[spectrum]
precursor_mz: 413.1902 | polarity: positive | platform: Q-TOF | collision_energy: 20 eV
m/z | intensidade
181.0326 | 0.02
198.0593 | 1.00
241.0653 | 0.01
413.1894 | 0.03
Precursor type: [M+H]+
Give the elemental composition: C23H28N2O3S
Assigned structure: O=C(NCC1CS(=O)(=O)c2ccccc21)NC1CCCC(c2ccccc2)CC1
